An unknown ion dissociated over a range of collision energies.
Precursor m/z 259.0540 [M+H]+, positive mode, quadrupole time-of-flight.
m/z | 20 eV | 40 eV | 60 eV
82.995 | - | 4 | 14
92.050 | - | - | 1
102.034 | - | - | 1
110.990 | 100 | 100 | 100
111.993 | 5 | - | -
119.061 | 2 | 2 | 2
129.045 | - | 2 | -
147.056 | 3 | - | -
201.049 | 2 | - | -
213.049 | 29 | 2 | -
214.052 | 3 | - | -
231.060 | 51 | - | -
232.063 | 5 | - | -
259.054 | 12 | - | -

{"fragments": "231.060 C12H11N2OS+, 213.049 C12H9N2S+, 110.990 C5H3OS+, 82.995 C4H3S+", "formula": "C13H10N2O2S", "smiles": "O=C1CN(C(=O)c2cccs2)c2ccccc2N1", "name": "4-(thiophene-2-carbonyl)-1,2,3,4-tetrahydroquinoxalin-2-one"}
